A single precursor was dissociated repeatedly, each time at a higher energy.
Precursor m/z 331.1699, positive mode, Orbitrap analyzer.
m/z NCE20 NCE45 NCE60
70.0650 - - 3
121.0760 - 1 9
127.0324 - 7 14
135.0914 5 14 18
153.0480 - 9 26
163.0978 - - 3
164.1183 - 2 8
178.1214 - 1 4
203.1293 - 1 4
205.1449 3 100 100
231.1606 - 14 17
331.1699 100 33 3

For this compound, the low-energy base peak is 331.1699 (C16H23N6S+) and the high-energy base peak is 205.1449 (C11H17N4+).
- Precursor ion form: [M+H]+
- Assign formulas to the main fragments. 231.1606 C13H19N4+, 205.1449 C11H17N4+, 153.0480 C7H9N2S+, 127.0324 C5H7N2S+
- Identify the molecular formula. C16H22N6S
- Give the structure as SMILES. Cc1nc(N2CCCC2)cc(N2CCN(c3nccs3)CC2)n1
